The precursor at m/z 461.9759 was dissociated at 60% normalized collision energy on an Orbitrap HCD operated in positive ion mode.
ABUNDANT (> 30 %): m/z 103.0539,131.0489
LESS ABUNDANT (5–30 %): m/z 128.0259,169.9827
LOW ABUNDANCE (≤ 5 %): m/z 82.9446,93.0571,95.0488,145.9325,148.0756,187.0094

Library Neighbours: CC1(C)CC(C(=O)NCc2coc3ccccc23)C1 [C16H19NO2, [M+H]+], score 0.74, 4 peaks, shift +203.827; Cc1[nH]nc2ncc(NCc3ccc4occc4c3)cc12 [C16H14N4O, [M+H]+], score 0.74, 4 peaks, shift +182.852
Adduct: [M+H]+
Formula: C18H15Cl4N3OS
Fragments: 169.9827 C7H5ClNS+; 131.0489 C9H7O+; 103.0539 C8H7+
Smiles: O=C(C=Cc1ccccc1)NC(NC(=S)Nc1ccc(Cl)cc1)C(Cl)(Cl)Cl
